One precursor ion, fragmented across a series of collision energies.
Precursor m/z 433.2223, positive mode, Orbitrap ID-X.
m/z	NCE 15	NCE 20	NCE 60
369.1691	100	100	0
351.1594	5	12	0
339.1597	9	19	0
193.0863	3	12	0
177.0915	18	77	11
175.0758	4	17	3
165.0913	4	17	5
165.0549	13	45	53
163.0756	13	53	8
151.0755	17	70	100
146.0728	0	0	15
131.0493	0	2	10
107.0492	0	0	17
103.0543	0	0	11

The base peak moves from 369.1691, C22H25O5+, at the lowest energy to 151.0755, C9H11O2+, at the highest.
Q: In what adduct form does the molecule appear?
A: [M+H]+
Q: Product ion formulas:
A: 369.1691 C22H25O5+; 351.1594 C22H23O4+; 339.1597 C21H23O4+; 193.0863 C11H13O3+; 177.0915 C11H13O2+; 175.0758 C11H11O2+; 165.0913 C10H13O2+; 165.0549 C9H9O3+
Q: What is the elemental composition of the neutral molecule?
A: C24H32O7
Q: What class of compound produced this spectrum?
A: Lignans, neolignans and related compounds / Dibenzylbutane lignans
Q: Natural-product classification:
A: Shikimates and Phenylpropanoids / Lignans / Dibenzylbutane lignans
Q: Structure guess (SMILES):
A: COCC(Cc1ccc(OC)c(OC)c1)C(COC)Cc1cc(OC)c2c(c1)OCO2
Q: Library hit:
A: Niranthin
